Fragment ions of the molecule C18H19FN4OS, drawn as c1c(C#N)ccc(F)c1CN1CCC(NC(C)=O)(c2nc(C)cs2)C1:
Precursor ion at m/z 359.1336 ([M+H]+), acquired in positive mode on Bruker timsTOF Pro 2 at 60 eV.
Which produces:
[
100.0219   12% <C4H6NS+>,
107.0292   25% <C7H4F+>,
123.0139   3%,
124.0215   2% <C6H6NS+>,
125.0294   4%,
134.0405   100% <C8H5FN+>,
137.0300   2%,
138.0371   4% <C7H8NS+>,
139.0453   2%,
151.0333   3%,
165.0489   33%
]
Ion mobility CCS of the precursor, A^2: 185.6
